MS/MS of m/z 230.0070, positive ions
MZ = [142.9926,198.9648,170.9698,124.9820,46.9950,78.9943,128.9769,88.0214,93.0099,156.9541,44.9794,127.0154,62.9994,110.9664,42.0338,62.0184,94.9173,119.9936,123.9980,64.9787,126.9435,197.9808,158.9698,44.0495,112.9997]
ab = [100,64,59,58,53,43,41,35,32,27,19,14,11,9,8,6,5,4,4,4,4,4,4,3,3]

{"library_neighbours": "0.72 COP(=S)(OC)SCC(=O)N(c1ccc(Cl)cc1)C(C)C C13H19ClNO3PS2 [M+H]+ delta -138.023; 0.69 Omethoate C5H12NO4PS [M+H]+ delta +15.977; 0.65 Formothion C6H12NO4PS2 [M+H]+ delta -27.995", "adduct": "[M+H]+", "formula": "C5H12NO3PS2", "fragments": "198.9648 C4H8O3PS2+, 170.9698 C3H8O2PS2+, 124.9820 C2H6O2PS+, 88.0214 C3H6NS+, 46.9950 CH3S+", "class": "Organic dithiophosphoric acids and derivatives / Dithiophosphate O-esters", "smiles": "C(SP(=S)(OC)OC)C(=O)NC", "name": "dimethoate", "instrument": "Orbitrap ID-X, MSn scans merged into one pseudo-MS2", "collision_energy": "NCE 15/20/40/60 merged"}
